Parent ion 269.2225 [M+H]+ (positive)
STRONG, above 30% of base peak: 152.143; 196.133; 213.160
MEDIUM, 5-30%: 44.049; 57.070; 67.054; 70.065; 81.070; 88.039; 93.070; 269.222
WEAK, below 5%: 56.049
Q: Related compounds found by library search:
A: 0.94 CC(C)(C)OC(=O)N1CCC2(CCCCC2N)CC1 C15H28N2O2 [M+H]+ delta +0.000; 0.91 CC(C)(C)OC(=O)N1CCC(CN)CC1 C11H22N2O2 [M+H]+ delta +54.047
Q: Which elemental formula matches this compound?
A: C15H28N2O2
Q: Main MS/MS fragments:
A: 213.160 C11H21N2O2+, 196.133 C11H18NO2+, 152.143 C10H18N+
Q: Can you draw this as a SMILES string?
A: CC(C)(C)OC(=O)N1CCC2(CCC(N)CC2)CC1
Q: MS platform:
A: Orbitrap ID-X
Q: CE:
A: NCE 20/30/60 merged
